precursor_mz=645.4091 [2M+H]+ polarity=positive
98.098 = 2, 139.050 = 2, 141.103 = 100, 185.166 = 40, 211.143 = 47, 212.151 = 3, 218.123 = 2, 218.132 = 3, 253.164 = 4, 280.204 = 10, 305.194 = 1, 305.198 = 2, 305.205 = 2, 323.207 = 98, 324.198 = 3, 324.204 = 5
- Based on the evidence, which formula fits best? C16H26N4O3
- Degrees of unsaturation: 6
- Putative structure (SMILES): Cc1noc(C)c1NC(=O)N1CCCC(CNC(=O)C(C)C)C1
- Instrument: Bruker timsTOF Pro 2
- Which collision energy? 40 eV
- Collision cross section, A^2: 254.8
